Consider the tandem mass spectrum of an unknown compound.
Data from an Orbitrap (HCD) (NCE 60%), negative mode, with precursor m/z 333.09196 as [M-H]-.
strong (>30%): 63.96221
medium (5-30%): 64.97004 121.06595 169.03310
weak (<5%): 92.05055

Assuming [M-H]-, subtracting the adduct gives 333.09196 + 1.0073 = 334.0992 Da for the neutral.
45 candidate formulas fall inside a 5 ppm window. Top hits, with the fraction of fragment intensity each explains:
C9H18N8O2S2 -0.5 ppm, 100%
C16H18N2O4S +1.5 ppm, 100%
C13H19FN2O5S -1.9 ppm, 100%
C11H19ClN6O2S +4.1 ppm, 100%
Candidates C16H18N2O4S and C9H18N8O2S2 share identical fragment coverage; final call C16H18N2O4S (+1.5 ppm, RDBE 9).
Interpreting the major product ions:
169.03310 C8H9O2S-, loss of C8H8N2O2
64.97004 HO2S-, loss of C16H16N2O2
63.96221 O2S-, loss of C16H17N2O2
Bond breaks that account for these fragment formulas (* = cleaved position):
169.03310 *S(=O)(=O)c1ccccc1CC
Assigned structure CCc1ccccc1S(=O)(=O)N(CC(=O)O)Cc1cccnc1; molecular formula C16H18N2O4S.
